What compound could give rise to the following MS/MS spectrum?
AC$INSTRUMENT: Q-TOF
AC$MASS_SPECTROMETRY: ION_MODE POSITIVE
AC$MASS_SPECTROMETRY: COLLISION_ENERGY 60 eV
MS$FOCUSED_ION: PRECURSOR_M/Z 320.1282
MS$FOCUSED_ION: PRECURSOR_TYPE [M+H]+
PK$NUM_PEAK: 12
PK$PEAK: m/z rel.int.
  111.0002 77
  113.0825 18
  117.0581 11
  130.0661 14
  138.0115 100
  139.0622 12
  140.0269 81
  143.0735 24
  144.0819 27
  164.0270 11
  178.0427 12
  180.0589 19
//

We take [M+H]+, so the intact neutral weighs 320.1282 - 1.0073 = 319.1209 Da.
Only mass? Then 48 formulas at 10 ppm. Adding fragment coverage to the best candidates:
C11H19FN5O3P -0.1 ppm, 100%
C15H18ClN5O +2.9 ppm, 100%
C14H18N5O2P +3.5 ppm, 100%
C13H14FN7O2 +5.1 ppm, 100%
C15H18ClN5O and C14H18N5O2P explain the fragments about equally well. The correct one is C15H18ClN5O (+2.9 ppm, RDBE 9).
Going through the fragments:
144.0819 C10H10N+, loss of C5H9ClN4O
143.0735 C10H9N+, loss of C5H10ClN4O
140.0269 C7H7ClN+, loss of C8H12N4O
138.0115 C7H5ClN+, loss of C8H14N4O
111.0002 C6H4Cl+, loss of C9H15N5O
Annotated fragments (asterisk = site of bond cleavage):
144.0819 *c1ccccc1N1CCC(*)C1
143.0735 *c1ccccc1N1CCC(*)C1
111.0002 *c1ccccc1Cl
Result: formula C15H18ClN5O, SMILES Cc1c(NC(=O)C2CCN(c3ccccc3Cl)C2)nnn1C
